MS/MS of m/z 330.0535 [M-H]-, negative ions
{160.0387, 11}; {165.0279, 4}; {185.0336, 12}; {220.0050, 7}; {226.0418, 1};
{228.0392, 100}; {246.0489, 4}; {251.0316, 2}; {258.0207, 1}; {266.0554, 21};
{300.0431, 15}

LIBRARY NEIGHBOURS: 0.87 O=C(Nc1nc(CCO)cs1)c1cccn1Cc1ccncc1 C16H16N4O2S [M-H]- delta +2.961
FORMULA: C13H12F3N3O2S
GROUPS: amide; alcohol; pyridine; thiazole; trifluoromethyl
SMILES: FC(F)(F)c1cnc(C)c(C(=O)Nc2nc(CCO)cs2)c1
INSTRUMENT: Bruker timsTOF Pro 2
COLLISION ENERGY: 40 eV
CCS: 171.1
